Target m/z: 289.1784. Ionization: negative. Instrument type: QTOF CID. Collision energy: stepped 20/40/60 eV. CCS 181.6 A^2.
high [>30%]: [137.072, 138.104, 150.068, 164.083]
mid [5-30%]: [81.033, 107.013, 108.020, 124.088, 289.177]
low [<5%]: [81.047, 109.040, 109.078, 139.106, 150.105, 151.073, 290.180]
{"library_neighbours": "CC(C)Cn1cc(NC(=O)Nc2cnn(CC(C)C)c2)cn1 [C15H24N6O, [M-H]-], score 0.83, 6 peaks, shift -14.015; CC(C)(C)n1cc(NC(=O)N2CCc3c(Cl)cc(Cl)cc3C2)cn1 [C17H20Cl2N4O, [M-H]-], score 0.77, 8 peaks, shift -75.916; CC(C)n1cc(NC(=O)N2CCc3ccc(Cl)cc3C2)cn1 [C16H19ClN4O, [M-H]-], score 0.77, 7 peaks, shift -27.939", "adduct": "[M-H]-", "candidate_formulas": "C14H22N6O (+0.6 ppm), C13H26N2O5 (+5.2 ppm), C16H28F2S (-7.9 ppm), C18H26O3 (-8.7 ppm); 13 CHNOPSFCl formulas within 10 ppm", "formula": "C14H22N6O", "fragments": "164.083 C8H10N3O-, 150.068 C7H8N3O-, 138.104 C7H12N3-", "smiles": "Cc1nn(C)c(C)c1NC(=O)Nc1cnn(CC(C)C)c1", "name": "3-[1-(2-methylpropyl)-1H-pyrazol-4-yl]-1-(1,3,5-trimethyl-1H-pyrazol-4-yl)urea"}
